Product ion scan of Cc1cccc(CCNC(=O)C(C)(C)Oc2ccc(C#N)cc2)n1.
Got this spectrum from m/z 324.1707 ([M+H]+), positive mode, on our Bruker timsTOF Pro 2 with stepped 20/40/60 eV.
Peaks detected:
"mass","I","label"
"92.050","7","C6H6N+"
"107.074","6","C7H9N+"
"119.073","6","C8H9N+"
"120.081","100","C8H10N+"
"135.092","10","C8H11N2+"
"177.139","10","C11H17N2+"
"206.142","35","C12H18N2O+"
"324.172","48","C19H22N3O2+"
